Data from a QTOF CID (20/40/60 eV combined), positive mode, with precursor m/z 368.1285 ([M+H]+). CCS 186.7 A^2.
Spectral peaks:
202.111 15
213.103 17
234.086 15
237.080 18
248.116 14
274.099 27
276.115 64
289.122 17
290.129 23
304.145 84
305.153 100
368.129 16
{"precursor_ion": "C19H19ClN5O+", "formula": "C19H18ClN5O", "groups": "amide; aniline nitrogen; benzene ring; aryl chloride", "smiles": "CN1CCCN(C(=O)c2cn(-c3ccccc3)nn2)c2cc(Cl)ccc21"}
